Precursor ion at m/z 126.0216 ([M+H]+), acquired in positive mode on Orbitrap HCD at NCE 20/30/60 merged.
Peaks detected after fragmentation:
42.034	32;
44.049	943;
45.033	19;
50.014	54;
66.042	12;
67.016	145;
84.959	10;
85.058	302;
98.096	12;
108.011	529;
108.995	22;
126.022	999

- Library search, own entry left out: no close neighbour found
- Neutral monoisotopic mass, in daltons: 125.0147
- Proposed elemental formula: C2H7NO3S
- Assign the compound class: Organic sulfonic acids and derivatives / Organosulfonic acids and derivatives
- Please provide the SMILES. NCCS(=O)(=O)O
- What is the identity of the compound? taurine
